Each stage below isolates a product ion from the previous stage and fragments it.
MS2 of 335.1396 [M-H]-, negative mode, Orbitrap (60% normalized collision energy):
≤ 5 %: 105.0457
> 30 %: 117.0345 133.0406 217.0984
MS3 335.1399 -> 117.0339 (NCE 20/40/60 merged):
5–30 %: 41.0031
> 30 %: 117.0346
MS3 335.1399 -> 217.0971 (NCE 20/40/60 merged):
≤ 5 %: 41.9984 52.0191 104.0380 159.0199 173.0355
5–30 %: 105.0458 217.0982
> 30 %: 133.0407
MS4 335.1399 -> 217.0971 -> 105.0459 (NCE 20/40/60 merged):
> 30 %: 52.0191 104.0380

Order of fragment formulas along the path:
C20H19N2O3- -(C12H14N2O2)-> C8H5O-
C20H19N2O3- -(C8H6O)-> C12H13N2O2- -(C6H8O2)-> C6H5N2-
Molecular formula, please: C20H20N2O3
Suggested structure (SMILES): CC(C)CC(=O)Nc1ccc(NC(=O)c2cc3ccccc3o2)cc1
Compound: N-{4-[(3-methylbutanoyl)amino]phenyl}-1-benzofuran-2-carboxamide
